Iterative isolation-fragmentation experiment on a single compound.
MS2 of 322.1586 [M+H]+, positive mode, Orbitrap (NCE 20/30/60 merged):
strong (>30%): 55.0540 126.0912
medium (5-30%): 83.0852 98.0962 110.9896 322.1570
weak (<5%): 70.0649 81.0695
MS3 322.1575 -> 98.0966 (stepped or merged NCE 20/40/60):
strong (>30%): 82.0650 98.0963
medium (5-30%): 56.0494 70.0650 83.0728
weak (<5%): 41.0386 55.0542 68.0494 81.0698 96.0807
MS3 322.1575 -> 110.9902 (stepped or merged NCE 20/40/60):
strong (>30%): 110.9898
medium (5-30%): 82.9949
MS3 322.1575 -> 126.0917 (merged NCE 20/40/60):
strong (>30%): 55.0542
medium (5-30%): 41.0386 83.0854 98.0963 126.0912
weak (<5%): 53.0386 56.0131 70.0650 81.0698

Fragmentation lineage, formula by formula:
C16H24N3O2S+ -(C10H12N2O2S)-> C6H12N+
C16H24N3O2S+ -(C11H21N3O)-> C5H3OS+
C16H24N3O2S+ -(C9H12N2OS)-> C7H12NO+
Anyone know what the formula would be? C16H23N3O2S
Structure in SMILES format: O=C(c1cccs1)N1CCN(C(=O)N2CCCCCC2)CC1
Identified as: 1-{[4-(2-thienylcarbonyl)-1-piperazinyl]carbonyl}azepane
